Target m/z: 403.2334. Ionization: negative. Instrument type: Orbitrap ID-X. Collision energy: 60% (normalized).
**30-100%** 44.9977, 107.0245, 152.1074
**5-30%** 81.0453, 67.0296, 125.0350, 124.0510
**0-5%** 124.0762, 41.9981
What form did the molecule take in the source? [M+HCOO]-. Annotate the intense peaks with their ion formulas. 152.1074 C9H14NO-; 124.0510 C5H6N3O-; 107.0245 C5H3N2O-; 81.0453 C4H5N2-; 67.0296 C3H3N2-. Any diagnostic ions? 41.9981 = cyanate. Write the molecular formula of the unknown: C20H30N4O2. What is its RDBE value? 8. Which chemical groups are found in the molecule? amide, pyrazole. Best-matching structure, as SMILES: CN(C(=O)C1CC2(CCC2)C1)C1CCCN(C(=O)Cc2ccn[nH]2)CC1.
